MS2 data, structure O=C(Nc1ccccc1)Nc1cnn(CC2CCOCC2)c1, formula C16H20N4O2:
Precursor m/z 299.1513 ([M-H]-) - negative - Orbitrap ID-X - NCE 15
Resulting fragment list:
92.0499,100; 108.0196,16; 180.1133,9; 206.0923,4; 299.1501,28
